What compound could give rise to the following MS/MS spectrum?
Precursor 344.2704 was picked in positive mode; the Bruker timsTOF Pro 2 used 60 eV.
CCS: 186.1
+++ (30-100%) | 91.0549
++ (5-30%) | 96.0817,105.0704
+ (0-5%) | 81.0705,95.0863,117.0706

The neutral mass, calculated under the [M+H]+ assumption, is 344.2704 - 1.0073 = 343.2631 Da.
Considering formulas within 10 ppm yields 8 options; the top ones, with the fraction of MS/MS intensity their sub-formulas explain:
C18H34FN3O2 -1.1 ppm, 95%
C21H33N3O +2.2 ppm, 100%
C11H31F2N9O +3.4 ppm, 83%
C14H30FN9 +6.7 ppm, 97%
Equally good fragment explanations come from C21H33N3O and C14H30FN9. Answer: C21H33N3O, with +2.2 ppm error and RDBE 7.
Going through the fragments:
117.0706 C9H9+, loss of C12H25N3O
105.0704 C8H9+, loss of C13H25N3O
96.0817 C6H10N+, loss of C15H24N2O
91.0549 C7H7+, loss of C14H27N3O; benzyl/tropylium
Pretty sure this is CNC(=O)CN1CCC(NC(c2ccccc2)C2CCCCC2)CC1 - formula checks out as C21H33N3O.
